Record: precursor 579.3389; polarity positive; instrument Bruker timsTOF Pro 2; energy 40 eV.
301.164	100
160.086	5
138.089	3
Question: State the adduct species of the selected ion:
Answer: [2M+Na]+
Question: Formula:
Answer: C14H22N4O2
Question: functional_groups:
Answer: alcohol, urea, pyrazole
Question: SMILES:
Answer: Cn1nc(NC(=O)NCC2CCCC2O)cc1C1CC1
